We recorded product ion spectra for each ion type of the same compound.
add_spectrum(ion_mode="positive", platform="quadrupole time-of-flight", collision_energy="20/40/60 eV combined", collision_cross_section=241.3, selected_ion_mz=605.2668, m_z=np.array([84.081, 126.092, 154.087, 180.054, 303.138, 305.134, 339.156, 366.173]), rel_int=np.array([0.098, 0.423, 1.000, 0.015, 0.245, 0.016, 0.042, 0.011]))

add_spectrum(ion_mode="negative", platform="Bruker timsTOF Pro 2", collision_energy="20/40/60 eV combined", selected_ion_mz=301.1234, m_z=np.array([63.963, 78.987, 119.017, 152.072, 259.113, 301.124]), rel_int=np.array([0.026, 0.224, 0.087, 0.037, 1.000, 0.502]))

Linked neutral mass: 302.1298 from 605.2668 as [2M+H]+; 302.1307 from 301.1234 as [M-H]-
FORMULA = C13H22N2O4S
FRAGMENTS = from the [M-H]- precursor, 259.113 C11H19N2O3S-; 152.072 C8H10NO2-; 119.017 C4H7O2S-; 78.987 CH3O2S-
SMILES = CC(=O)N1CCCCC1C(=O)NCC1(S(C)(=O)=O)CC1
NAME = 1-acetyl-N-[(1-methanesulfonylcyclopropyl)methyl]piperidine-2-carboxamide
